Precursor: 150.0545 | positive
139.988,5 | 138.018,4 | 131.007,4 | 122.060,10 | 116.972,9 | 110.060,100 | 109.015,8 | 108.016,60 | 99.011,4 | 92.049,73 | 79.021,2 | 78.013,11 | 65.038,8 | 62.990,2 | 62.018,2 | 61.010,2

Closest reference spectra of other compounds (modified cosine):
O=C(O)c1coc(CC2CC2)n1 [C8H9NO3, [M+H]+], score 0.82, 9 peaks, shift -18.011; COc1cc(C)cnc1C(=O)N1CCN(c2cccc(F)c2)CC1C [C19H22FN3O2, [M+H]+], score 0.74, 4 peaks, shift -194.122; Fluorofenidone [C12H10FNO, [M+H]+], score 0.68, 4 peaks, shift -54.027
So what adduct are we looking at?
[M+H-H2O]+
Monoisotopic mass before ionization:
167.0582
Candidate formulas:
C6H11F2NS (-1.4 ppm), C8H9NO3 (-2.7 ppm)
Candidate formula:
C8H9NO3
Give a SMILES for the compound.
OC(=O)c1ncc(C)cc1OC
Instrument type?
Orbitrap ID-X
Energy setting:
20% (normalized)
